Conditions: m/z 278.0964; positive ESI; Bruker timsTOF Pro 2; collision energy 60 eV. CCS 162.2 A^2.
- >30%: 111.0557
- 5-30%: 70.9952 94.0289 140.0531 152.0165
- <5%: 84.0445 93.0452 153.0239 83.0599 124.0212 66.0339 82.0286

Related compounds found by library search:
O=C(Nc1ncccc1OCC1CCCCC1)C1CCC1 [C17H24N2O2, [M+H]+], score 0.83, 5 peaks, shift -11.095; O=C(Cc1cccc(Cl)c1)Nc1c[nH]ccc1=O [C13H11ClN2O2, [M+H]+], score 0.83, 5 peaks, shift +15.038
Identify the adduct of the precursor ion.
[M+H]+
Formula:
C13H15N3O2S
What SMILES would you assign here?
CC(C)c1nc(CC(=O)Nc2cnccc2O)cs1
